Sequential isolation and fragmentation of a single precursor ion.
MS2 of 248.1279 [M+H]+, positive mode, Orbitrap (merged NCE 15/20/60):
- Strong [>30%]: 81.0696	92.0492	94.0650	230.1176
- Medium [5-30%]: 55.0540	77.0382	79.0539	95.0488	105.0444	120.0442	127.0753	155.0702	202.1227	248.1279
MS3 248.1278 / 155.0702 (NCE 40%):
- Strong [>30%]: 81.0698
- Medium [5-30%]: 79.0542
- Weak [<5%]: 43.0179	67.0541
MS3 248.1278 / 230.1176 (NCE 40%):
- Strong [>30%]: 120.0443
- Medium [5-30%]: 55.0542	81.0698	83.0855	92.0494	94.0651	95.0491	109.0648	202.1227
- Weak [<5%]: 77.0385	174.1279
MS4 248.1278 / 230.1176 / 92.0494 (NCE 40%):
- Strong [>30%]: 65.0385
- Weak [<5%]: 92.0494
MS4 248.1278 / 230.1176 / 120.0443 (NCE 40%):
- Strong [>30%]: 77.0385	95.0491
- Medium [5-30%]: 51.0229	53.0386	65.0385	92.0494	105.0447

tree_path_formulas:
C14H18NO3+, minus C6H7N gives C8H11O3+
C14H18NO3+, minus H2O gives C14H16NO2+, minus C8H10O2 gives C6H6N+
C14H18NO3+, minus H2O gives C14H16NO2+, minus C7H10O gives C7H6NO+
1. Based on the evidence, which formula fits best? C14H17NO3
2. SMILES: O=C(O)C1CCCCC1C(=O)Nc1ccccc1
